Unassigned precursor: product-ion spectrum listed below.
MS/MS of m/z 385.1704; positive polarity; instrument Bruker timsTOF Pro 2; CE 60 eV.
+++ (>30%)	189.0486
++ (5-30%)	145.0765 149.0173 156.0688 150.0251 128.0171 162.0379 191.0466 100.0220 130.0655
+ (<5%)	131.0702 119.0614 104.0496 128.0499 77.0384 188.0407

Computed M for [M+H]+: 385.1704 - 1.0073 = 384.1631
Within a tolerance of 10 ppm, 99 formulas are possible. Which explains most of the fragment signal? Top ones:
C17H25FN4O3S 0.0 ppm, 94%
C13H24N10S2 +1.1 ppm, 89%
C18H29N2O3PS -1.4 ppm, 94%
C19H29ClN2O2S -1.8 ppm, 94%
C20H24N4O2S +2.9 ppm, 94%
Fragment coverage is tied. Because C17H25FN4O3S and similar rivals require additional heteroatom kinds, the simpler C20H24N4O2S is chosen (+2.9 ppm; RDBE 11).
What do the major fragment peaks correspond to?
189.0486 C10H9N2S+, loss of C10H16N2O2
188.0407 C10H8N2S+, loss of C10H17N2O2
150.0251 C7H6N2S+, loss of C13H19N2O2
119.0614 C7H7N2+, loss of C13H18N2O2S
104.0496 C7H6N+, loss of C13H19N3O2S
100.0220 C4H6NS+, loss of C16H19N3O2
77.0384 C6H5+, loss of C14H20N4O2S; phenyl
Fragment-to-structure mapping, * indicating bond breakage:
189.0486 *Cc1csc(N(*)c2ccccc2)n1
188.0407 *Cc1csc(N(*)c2ccccc2)n1
100.0220 *Cc1csc(*)n1
77.0384 *c1ccccc1
All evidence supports C20H24N4O2S with the connectivity CC(=O)N(c1ccccc1)c1nc(CN2CCN(C(=O)C3CC3)CC2)cs1.
